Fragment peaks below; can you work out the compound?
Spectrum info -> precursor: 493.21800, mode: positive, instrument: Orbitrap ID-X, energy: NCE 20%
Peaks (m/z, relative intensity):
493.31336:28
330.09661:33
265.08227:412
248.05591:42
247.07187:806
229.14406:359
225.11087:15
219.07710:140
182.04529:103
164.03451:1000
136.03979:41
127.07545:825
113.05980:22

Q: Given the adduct [M+H]+, what is the neutral mass? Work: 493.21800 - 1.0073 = 492.2107 Da.
We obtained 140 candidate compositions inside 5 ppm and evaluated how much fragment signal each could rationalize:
C24H32N2O9 -0.1 ppm, 100%
C20H28F4N6O4 -0.2 ppm, 99%
C19H29N10O4P -0.7 ppm, 100%
C21H32F3N4O4P -1.2 ppm, 99%
Tied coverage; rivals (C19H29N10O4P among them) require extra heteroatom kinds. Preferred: C24H32N2O9, -0.1 ppm, RDBE 10.
Consistent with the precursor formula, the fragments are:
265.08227 C12H13N2O5+, loss of C12H20O4
247.07187 C12H11N2O4+, loss of C12H22O5
229.14406 C12H21O4+, loss of C12H12N2O5
164.03451 C8H6NO3+, loss of C16H27NO6
127.07545 C7H11O2+, loss of C17H22N2O7
Likely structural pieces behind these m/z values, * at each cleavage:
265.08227 *OC(=O)C(=CC)NC(=O)c1cccc(NC=O)c1O
247.07187 *C(=O)C(=CC)NC(=O)c1cccc(NC=O)c1O
229.14406 *C(C)C(OC(=O)C(C)CC)C(CC)C(=O)O
164.03451 *C(=O)c1cccc(NC=O)c1O
Confirmed: c1(NC=O)cccc(C(=O)NC(=CC)C(=O)OC(C)C(OC(=O)C(C)CC)C(CC)C(=O)O)c1O (C24H32N2O9).
Compound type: Benzenoids > Benzene and substituted derivatives > Benzoic acids and derivatives
